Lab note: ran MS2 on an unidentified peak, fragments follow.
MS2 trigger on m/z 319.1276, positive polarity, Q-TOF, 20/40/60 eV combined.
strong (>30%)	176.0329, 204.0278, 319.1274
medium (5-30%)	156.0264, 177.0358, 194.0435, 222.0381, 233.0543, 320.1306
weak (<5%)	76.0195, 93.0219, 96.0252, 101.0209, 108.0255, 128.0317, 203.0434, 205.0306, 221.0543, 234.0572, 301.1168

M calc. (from [M+H]+): 319.1276 - 1.0073 = 318.1203 Da
Of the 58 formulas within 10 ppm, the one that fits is C14H17F3N2O3 (+3.8 ppm, RDBE 6).
MS2 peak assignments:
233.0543 C9H8F3N2O2+, loss of C5H10O
221.0543 C8H8F3N2O2+, loss of C6H10O
204.0278 C8H5F3NO2+, loss of C6H13NO
203.0434 C8H6F3N2O+, loss of C6H12O2
176.0329 C7H5F3NO+, loss of C7H13NO2
Cleavage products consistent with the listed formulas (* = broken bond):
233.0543 *CNC(=O)c1ccc(OCC(F)(F)F)cn1
221.0543 *NC(=O)c1ccc(OCC(F)(F)F)cn1
204.0278 *C(=O)c1ccc(OCC(F)(F)F)cn1
176.0329 *c1ccc(OCC(F)(F)F)cn1
Formula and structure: C14H17F3N2O3; CCC1(CNC(=O)c2ccc(OCC(F)(F)F)cn2)COC1
